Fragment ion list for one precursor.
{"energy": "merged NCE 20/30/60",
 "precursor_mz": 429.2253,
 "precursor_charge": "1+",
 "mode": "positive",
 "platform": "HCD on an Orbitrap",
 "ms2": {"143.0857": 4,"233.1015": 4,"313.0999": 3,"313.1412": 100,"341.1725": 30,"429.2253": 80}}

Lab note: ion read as [M+Na]+, so M = 429.2253 - 22.9892 = 406.2361 Da.
Accurate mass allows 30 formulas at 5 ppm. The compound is C23H34O6 (+1.3 ppm, 7 rings plus double bonds).
Annotated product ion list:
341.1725 C19H26NaO4+, loss of C4H8O2
313.1412 C17H22NaO4+, loss of C6H12O2
143.0857 C11H11+, loss of C12H23NaO6
Portions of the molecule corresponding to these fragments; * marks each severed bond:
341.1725 *CC(C)C1=C(C)CC2OC(=O)C(=C)C2C1OC(=O)CC(C)CC
313.1412 *C1C(C(C)CCCOC(C)=O)=C(C)CC2OC(=O)C(=C)C21
To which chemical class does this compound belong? Lipids and lipid-like molecules > Prenol lipids > Terpene lactones
The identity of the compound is C(C)(=O)OCCCC(C)C1=C(C)CC2OC(=O)C(=C)C2C1OC(=O)CC(C)CC, formula C23H34O6.
